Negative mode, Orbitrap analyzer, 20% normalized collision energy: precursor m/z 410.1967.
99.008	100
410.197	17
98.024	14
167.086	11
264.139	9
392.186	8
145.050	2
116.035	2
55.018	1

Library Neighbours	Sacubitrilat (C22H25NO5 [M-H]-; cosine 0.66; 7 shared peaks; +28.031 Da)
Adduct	[M-H]-
Neutral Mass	411.2046
Formula	C24H29NO5
Fragments	392.186 C24H26NO4-, 264.139 C18H18NO-, 167.086 C13H11-, 99.008 C4H3O3-, 98.024 C4H4NO2-
Name	Sacubitril
Smiles	CCOC(=O)C(C)CC(Cc1ccc(-c2ccccc2)cc1)NC(=O)CCC(=O)O
